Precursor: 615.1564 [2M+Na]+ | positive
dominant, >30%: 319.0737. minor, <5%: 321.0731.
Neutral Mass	296.0831
Formula	C13H16N2O4S
Rdbe	7
Instrument	Bruker timsTOF Pro 2
Collision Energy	40 eV
Ccs	235.5
